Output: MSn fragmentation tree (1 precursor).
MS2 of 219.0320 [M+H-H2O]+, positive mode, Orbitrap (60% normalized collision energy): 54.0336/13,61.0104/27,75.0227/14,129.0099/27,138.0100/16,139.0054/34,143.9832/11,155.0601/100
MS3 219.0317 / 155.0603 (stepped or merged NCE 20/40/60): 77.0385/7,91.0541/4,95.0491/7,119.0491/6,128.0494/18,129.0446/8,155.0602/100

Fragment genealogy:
C11H8ClN2O+, minus CHClO gives C10H7N2+
Which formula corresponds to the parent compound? C11H9ClN2O2. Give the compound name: 1-(2-chlorophenyl)-4-methyl-1H-pyrazole-3-carboxylic acid. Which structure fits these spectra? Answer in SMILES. c1ccc(Cl)c(-n2cc(C)c(C(=O)O)n2)c1.
